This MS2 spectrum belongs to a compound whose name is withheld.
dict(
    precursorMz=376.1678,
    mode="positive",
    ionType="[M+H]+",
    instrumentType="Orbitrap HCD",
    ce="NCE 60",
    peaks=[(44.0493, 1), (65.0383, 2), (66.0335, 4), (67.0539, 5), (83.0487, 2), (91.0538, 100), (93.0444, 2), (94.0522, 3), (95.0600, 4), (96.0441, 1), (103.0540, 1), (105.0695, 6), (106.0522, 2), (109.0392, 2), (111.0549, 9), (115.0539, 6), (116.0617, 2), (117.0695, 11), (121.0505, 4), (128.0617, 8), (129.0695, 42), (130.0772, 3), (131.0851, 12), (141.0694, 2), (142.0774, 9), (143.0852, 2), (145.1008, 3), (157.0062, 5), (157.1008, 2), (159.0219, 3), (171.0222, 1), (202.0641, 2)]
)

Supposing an [M+H]+ ion, M works out to 376.1678 - 1.0073 = 375.1605 Da.
Accurate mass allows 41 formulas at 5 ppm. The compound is C19H25N3O3S (-3.0 ppm, 9 rings plus double bonds).
Going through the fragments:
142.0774 C11H10+, loss of C8H16N3O3S
131.0851 C10H11+, loss of C9H15N3O3S
129.0695 C10H9+, loss of C9H17N3O3S
117.0695 C9H9+, loss of C10H17N3O3S
91.0538 C7H7+, loss of C12H19N3O3S
Everything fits CN(C)S(=O)(=O)c1ccc(NCC2(c3ccccc3)CCOCC2)nc1, a C19H25N3O3S molecule.
